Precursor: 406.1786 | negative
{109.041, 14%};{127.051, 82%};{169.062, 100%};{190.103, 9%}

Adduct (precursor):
[M+HCOO]-
Give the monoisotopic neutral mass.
361.1802
Possible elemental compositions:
C11H26ClF2N7O2 (-0.2 ppm), C10H26F2N7O3P (+0.3 ppm), C19H24FN3O3 (+0.6 ppm), C14H27F4N3OS (-1.9 ppm), C14H28ClN7S (-3.2 ppm); 54 CHNOPSFCl formulas within 10 ppm
What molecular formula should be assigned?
C19H24FN3O3
Assigned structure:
CC(=O)NC(CCC(N)=O)C(=O)N1CC2(CCCC2)c2c(F)cccc21
MS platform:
Bruker timsTOF Pro 2
Which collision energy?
20/40/60 eV combined
CCS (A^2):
192.3
